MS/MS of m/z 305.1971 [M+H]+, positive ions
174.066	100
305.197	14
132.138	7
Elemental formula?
C16H24N4O2
Rings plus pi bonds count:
7
Structure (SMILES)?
CCCN(CC(C)(C)O)C(=O)Nc1ccn2cc(C)nc2c1
MS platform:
Orbitrap ID-X
CE:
NCE 20
